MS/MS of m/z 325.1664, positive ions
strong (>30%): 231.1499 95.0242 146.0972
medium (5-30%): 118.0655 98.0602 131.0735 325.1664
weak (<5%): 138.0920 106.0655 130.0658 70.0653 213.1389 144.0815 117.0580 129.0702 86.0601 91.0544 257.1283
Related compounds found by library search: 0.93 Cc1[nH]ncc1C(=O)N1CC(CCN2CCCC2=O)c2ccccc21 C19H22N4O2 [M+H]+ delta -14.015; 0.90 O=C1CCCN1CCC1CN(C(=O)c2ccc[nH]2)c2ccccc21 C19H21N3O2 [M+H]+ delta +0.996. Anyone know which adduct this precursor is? [M+H]+. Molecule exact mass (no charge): 324.1586. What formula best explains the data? C18H20N4O2. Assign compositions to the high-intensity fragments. 231.1499 C14H19N2O+; 146.0972 C10H12N+; 138.0920 C8H12NO+; 131.0735 C9H9N+; 118.0655 C8H8N+; 106.0655 C7H8N+; 98.0602 C5H8NO+; 95.0242 C4H3N2O+. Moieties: amide, lactam, benzene ring, pyrazole. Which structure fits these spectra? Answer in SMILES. O=C1CCCN1CCC1CN(C(=O)c2cn[nH]c2)c2ccccc21. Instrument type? Bruker timsTOF Pro 2. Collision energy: 20/40/60 eV combined. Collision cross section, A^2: 169.2.
